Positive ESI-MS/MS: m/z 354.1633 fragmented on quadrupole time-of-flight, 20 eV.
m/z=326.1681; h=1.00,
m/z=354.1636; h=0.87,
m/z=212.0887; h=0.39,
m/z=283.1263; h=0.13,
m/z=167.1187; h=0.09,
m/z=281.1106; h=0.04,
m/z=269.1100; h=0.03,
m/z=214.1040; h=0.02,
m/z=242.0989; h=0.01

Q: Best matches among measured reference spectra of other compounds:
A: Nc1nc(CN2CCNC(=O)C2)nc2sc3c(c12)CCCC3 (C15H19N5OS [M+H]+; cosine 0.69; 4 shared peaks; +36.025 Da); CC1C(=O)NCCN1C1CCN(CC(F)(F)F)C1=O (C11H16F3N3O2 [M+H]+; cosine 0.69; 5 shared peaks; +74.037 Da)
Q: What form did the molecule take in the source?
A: [M+H]+
Q: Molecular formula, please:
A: C17H21F2N3O3
Q: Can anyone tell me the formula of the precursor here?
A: C17H22F2N3O3+
Q: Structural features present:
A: lactam; tertiary amine; benzene ring; piperazine
Q: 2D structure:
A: O=C1C(N2CCN(C)C(=O)C2)CCCN1c1ccc(OC(F)F)cc1
